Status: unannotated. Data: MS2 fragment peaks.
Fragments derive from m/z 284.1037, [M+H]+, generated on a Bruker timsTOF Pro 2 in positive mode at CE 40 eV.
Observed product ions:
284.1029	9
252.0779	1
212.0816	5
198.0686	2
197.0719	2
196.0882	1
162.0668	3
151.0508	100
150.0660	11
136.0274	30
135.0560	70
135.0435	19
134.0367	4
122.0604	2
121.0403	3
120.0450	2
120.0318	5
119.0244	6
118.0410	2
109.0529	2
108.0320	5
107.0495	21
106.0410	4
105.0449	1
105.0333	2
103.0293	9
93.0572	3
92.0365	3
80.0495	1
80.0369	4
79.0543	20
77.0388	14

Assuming [M+H]+, subtracting the adduct gives 284.1037 - 1.0073 = 283.0964 Da for the neutral.
Even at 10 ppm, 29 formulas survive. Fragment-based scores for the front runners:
C12H14FN3O4 -1.5 ppm, 98%
C15H13N3O3 +2.6 ppm, 100%
C10H14ClN7O +5.6 ppm, 98%
C9H14N7O2P +6.2 ppm, 100%
C8H10FN9O2 +8.0 ppm, 100%
Candidate C15H13N3O3 preferred (+2.6 ppm, RDBE 11); candidates such as C9H14N7O2P achieve the same coverage only with more heteroatom kinds.
How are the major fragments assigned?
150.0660 C7H8N3O+, loss of C8H6O2
135.0560 C7H7N2O+, loss of C8H7NO2
107.0495 C7H7O+, loss of C8H7N3O2
79.0543 C6H7+, loss of C9H7N3O3
77.0388 C6H5+, loss of C9H9N3O3
Here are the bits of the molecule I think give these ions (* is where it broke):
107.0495 *C1CC1c1ccco1
Structure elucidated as c1nc(OC)ccc1-c1noc(C2CC2c2ccco2)n1; its formula is C15H13N3O3.
